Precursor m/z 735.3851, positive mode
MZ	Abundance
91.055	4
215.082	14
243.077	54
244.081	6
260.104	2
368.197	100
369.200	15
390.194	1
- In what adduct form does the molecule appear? [2M+H]+
- Monoisotopic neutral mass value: 367.1896
- What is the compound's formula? C21H25N3O3
- Informative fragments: 91.055 = benzyl/tropylium
- Resolved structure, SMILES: CC1(C)CN(C(=O)Cn2c(=O)ccn(Cc3ccccc3)c2=O)C1C1CC1
- MS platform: Bruker timsTOF Pro 2
- Collision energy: stepped 20/40/60 eV
- Collision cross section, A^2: 265.6
